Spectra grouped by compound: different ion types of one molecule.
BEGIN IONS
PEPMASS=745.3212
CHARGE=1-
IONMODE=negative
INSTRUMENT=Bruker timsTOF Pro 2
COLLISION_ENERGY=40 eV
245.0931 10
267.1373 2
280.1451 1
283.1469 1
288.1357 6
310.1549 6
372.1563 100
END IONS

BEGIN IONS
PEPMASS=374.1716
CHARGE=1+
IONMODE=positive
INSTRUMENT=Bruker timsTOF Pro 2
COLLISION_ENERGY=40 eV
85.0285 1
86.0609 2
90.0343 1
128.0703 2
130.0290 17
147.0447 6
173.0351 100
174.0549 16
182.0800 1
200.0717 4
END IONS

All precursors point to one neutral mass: 373.1642 from 745.3212 as [2M-H]-; 373.1643 from 374.1716 as [M+H]+.
Best-fit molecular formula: C19H23N3O5
Fragment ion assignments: from the [2M-H]- precursor, 372.1563 C19H22N3O5-, 310.1549 C18H20N3O2-, 288.1357 C15H18N3O3-
Resolved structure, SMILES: CC(C)(C)c1noc(-c2ccccc2C(=O)N2CCOC(CC(=O)O)C2)n1
Known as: 2-{4-[2-(3-tert-butyl-1,2,4-oxadiazol-5-yl)benzoyl]morpholin-2-yl}acetic acid
